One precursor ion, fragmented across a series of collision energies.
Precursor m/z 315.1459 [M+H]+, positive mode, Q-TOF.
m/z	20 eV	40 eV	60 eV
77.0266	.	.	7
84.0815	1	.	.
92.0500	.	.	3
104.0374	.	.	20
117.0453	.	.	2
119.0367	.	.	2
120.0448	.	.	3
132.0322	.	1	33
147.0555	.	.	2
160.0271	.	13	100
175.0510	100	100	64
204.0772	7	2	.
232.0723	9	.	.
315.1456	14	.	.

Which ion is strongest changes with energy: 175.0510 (C9H7N2O2+) at the low end, 160.0271 (C8H4N2O2+) at the high end.
Question: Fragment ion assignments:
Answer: 175.0510 C9H7N2O2+; 160.0271 C8H4N2O2+; 132.0322 C7H4N2O+; 104.0374 C6H4N2+
Question: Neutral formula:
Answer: C16H18N4O3
Question: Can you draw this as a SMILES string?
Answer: COc1cccn2ncc(C(=O)N3CC(=O)N(CC4CC4)C3)c12
